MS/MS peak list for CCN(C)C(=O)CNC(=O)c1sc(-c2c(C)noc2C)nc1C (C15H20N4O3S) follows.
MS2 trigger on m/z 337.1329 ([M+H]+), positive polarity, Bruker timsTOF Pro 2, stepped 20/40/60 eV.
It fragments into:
"mz","relative abundance","Ion"
"250.0652","999","C11H12N3O2S+"
"221.0387","815","C10H9N2O2S+"
"337.1334","409","C15H21N4O3S+"
"278.0599","235","C12H12N3O3S+"
"140.0172","232","C6H6NOS+"
"193.0438","220","C9H9N2OS+"
"98.0064","96","C4H4NS+"
"123.0559","77","C6H7N2O+"
"151.0333","67","C7H7N2S+"
"179.0282","55","C8H7N2OS+"
"207.0236","23","C9H7N2O2S+"
"107.0615","20",""
